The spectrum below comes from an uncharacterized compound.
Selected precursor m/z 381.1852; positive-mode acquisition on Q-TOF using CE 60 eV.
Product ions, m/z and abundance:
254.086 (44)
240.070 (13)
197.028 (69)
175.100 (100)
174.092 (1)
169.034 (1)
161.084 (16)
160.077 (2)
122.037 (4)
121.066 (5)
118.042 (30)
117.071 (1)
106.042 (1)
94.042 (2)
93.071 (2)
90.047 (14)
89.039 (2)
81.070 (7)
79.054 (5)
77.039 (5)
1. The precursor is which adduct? [M+H]+
2. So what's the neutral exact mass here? 380.1770
3. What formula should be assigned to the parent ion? C19H29N2O4S+
4. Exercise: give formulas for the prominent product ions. 254.086 C12H16NO3S+; 197.028 C9H9O3S+; 175.100 C11H13NO+
5. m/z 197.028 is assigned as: C9H9O3S+
6. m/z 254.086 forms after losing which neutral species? C7H13NO
7. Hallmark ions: 77.039 = phenyl
8. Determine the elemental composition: C19H28N2O4S
9. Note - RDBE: 7
10. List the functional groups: amide; tertiary amine; benzene ring
11. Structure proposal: c1cc(C)c(S(C)(=O)=O)cc1C(=O)N1CCN(C)C2(CCOCC2)CC1
